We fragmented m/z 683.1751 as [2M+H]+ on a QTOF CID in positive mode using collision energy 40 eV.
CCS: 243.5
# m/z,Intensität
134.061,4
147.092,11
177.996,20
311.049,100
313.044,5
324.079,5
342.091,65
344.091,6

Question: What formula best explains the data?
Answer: C17H15N3O3S
Question: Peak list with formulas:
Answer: 177.996 C8H4NO2S+; 147.092 C9H11N2+; 134.061 C8H8NO+
Question: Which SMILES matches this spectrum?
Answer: CNC(=O)c1ccc(C)c(NC(=O)c2csc(-c3ccoc3)n2)c1
Question: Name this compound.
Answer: 2-(furan-3-yl)-N-[2-methyl-5-(methylcarbamoyl)phenyl]-1,3-thiazole-4-carboxamide
